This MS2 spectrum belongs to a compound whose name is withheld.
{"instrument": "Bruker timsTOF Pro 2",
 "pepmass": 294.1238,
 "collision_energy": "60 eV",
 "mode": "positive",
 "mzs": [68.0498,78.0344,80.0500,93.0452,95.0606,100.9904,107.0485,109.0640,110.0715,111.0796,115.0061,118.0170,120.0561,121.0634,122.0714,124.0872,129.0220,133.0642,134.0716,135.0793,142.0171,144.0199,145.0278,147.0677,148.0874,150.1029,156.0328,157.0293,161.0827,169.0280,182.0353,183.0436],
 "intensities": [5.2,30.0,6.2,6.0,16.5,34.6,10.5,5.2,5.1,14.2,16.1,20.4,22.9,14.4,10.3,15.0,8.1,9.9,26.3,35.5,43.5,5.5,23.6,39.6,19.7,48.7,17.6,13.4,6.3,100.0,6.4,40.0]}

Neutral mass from [M+H]+: 294.1238 - 1.0073 = 293.1165 Da.
28 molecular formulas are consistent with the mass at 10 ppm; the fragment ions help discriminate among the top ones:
C8H17FN7O2P 0.0 ppm, 98%
C17H15N3O2 +0.3 ppm, 95%
C12H16ClN7 +3.2 ppm, 98%
C10H12FN9O +5.6 ppm, 92%
Tied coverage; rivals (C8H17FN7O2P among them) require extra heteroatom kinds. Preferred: C12H16ClN7, +3.2 ppm, RDBE 8.
How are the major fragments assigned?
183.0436 C7H8ClN4+, loss of C5H9N3
169.0280 C6H6ClN4+, loss of C6H11N3
150.1029 C8H12N3+, loss of C4H5ClN4
142.0171 C5H5ClN3+, loss of C7H12N4
135.0793 C7H9N3+, loss of C5H8ClN4
Give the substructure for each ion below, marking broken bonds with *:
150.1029 *C1CCc2nc(CC)nn2C1
135.0793 *Cc1nc2n(n1)CC(*)CC2
The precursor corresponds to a C12H16ClN7 species with structure CCc1nc2n(n1)CC(Nc1ncnc(N)c1Cl)CC2.
Stereochemistry: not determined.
